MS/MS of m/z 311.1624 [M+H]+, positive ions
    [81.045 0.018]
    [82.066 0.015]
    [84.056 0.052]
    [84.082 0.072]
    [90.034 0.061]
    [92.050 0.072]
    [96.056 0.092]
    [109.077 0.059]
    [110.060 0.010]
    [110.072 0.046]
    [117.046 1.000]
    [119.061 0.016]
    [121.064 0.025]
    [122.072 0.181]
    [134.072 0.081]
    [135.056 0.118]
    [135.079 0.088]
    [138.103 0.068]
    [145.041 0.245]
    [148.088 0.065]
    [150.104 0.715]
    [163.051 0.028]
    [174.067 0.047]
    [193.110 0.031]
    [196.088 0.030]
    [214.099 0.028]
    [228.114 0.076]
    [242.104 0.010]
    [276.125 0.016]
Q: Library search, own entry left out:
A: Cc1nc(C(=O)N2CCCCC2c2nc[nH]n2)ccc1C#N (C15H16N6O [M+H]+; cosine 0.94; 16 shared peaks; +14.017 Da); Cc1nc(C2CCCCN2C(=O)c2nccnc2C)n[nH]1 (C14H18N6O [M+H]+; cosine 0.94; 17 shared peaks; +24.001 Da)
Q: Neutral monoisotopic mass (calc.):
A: 310.1542
Q: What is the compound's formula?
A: C16H18N6O
Q: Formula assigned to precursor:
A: C16H19N6O+
Q: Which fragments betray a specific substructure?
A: 84.082 = tetrahydropyridinium (piperidine type)
Q: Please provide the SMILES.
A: Cc1nc(C2CCCCN2C(=O)c2ccc(C#N)c(C)n2)n[nH]1
Q: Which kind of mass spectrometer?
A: Bruker timsTOF Pro 2
Q: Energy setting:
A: 40 eV
Q: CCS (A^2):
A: 176.6
